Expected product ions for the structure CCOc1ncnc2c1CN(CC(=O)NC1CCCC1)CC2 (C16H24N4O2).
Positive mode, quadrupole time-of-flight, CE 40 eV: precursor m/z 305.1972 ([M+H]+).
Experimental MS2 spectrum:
Short (0-5%):
92.0496 / 110.0598 / 155.1176 / 163.0866
Medium (5-30%):
96.0444 / 98.0970 / 135.0554 / 137.0712
Tall (30-100%):
123.0556 / 151.0869 / 164.0821 / 192.1136
Ion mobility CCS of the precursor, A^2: 182.6
